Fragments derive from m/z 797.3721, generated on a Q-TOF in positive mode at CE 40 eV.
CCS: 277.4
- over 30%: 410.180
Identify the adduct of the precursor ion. [2M+Na]+
Neutral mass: 387.1907
Neutral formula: C19H25N5O4
Annotated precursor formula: C38H50N10NaO8+
